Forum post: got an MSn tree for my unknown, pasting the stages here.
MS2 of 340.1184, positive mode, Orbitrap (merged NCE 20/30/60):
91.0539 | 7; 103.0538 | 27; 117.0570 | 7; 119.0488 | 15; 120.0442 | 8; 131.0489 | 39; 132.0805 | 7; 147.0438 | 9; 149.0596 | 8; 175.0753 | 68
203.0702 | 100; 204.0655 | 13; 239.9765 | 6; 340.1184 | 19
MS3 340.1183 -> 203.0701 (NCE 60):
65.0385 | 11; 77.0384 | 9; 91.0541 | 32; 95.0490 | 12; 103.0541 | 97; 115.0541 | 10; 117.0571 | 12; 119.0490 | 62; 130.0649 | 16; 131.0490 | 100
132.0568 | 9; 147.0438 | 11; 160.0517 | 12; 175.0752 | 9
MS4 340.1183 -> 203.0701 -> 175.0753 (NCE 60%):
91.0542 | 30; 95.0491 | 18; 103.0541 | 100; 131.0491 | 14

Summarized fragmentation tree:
C19H18NO5+ -(C7H7NO2)-> C12H11O3+ -(CO)-> C11H11O2+
adduct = [M+H]+
formula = C19H17NO5
smiles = c1(C(=O)O)ccc(NC(=O)C2CC2c2ccc3c(c2)OCCO3)cc1
